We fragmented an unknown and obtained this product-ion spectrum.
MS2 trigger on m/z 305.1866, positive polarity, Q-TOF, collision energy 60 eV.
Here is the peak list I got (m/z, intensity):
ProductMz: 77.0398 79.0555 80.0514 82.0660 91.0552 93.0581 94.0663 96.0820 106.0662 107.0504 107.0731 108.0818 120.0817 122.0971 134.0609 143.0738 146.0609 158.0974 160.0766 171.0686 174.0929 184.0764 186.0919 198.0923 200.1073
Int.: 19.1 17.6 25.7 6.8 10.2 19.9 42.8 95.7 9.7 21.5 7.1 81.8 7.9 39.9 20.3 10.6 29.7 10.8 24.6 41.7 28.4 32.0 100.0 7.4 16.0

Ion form [M+H]+; neutral M computed as 305.1866 - 1.0073 = 304.1793.
15 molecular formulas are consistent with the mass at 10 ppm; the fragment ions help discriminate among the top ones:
C17H24N2O3 +2.1 ppm, 91%
C11H25N6O2P +5.5 ppm, 81%
C10H21FN8O2 +7.1 ppm, 90%
On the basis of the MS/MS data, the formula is C17H24N2O3 (+2.1 ppm; 7 rings and double bonds).
Product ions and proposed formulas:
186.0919 C12H12NO+, loss of C5H13NO2
171.0686 C11H9NO+, loss of C6H16NO2
108.0818 C7H10N+, loss of C10H15NO3
96.0820 C6H10N+, loss of C11H15NO3
94.0663 C6H8N+, loss of C11H17NO3
Cleavage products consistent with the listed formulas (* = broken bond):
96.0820 *CN1CCC(*)CC1
94.0663 *CN1CCC(*)CC1
Identification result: (2S)-1-methoxy-3-[4-(7-methyl-1,3-benzoxazol-2-yl)piperidin-1-yl]propan-2-ol (C17H24N2O3) with SMILES COCC(O)CN1CCC(c2nc3cccc(C)c3o2)CC1.
